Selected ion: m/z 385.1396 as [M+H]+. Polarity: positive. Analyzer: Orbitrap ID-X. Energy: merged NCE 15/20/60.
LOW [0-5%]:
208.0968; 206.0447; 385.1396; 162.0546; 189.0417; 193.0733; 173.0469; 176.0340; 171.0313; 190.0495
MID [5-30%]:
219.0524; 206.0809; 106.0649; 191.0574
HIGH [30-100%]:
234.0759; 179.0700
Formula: C20H20N2O6
Smiles: OC(=O)C(NC(=O)c1cc2cc(OC)c(OC)c(OC)c2[nH]1)c1ccccc1
